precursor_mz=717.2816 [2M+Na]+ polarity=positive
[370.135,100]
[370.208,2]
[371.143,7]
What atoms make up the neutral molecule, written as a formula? C15H20F3N3O3. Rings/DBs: 6. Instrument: Bruker timsTOF Pro 2. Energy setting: 40 eV. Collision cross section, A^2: 258.5.
